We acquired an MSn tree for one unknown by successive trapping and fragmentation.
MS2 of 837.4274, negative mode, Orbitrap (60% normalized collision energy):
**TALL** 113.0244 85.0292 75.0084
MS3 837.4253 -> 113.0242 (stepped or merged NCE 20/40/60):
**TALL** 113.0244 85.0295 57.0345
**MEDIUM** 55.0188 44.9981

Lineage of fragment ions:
C43H65O16- -(C38H60O13)-> C5H5O3-
Adduct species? [M-H]-. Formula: C43H66O16. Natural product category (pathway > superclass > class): Terpenoids / Triterpenoids. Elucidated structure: C1(OC(=O)C23CCC(C)(C(=O)OC)CC2C2=CCC4C5(C)CCC(OC6OC(C(=O)O)C(O)C(O)C6O)C(C)(C)C5CCC4(C)C2(C)CC3)OC(CO)C(O)C(O)C1O.
